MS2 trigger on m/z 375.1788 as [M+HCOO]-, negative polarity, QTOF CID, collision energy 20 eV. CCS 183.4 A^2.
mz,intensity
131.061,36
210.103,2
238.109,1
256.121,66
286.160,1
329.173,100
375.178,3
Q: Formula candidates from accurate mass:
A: C16H22N6O2 (+0.5 ppm), C13H26ClF3N4 (+2.4 ppm), C13H28F2N2O3S (+5.2 ppm), C18H28F2OS (-7.0 ppm), C16H24F6 (+7.2 ppm); 35 CHNOPSFCl formulas within 10 ppm
Q: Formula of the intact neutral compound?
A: C16H22N6O2
Q: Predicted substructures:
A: amide, alcohol, benzene ring, piperidine
Q: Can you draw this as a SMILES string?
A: C1CCC(O)(CC(=O)NC)CN1c1nnnn1-c1ccc(C)cc1
